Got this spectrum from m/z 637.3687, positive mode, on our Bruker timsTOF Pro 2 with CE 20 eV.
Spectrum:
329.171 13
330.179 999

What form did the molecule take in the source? [2M+Na]+
Formula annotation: C16H25N3O3
